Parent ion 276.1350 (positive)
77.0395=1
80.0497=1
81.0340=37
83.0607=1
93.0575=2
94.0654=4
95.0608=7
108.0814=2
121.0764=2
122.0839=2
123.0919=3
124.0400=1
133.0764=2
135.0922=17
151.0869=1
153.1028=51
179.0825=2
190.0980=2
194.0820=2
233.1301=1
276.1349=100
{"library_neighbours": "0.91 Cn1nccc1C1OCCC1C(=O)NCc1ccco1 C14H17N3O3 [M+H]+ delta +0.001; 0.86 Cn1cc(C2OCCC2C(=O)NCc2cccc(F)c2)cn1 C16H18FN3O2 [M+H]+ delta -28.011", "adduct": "[M+H]+", "neutral_mass": "275.1270", "formula": "C14H17N3O3", "smiles": "Cn1cc(C2OCCC2C(=O)NCc2ccoc2)cn1", "instrument": "Bruker timsTOF Pro 2", "collision_energy": "stepped 20/40/60 eV", "ccs": "169.2"}
